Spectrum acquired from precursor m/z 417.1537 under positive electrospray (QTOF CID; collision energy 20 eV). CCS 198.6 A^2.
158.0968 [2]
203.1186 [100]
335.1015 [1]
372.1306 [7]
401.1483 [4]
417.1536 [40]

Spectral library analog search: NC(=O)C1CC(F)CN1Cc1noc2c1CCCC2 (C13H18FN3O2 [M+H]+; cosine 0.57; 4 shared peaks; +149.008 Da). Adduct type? [M+H]+. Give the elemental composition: C21H19F3N4O2. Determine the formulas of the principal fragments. 372.1306 C20H17F3N3O+. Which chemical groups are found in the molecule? amide, tertiary amine, benzene ring, pyrrolidine, trifluoromethyl. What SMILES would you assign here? c1cc(-c2noc(CN3CCC(C(N)=O)(c4ccccc4)C3)n2)cc(C(F)(F)F)c1.
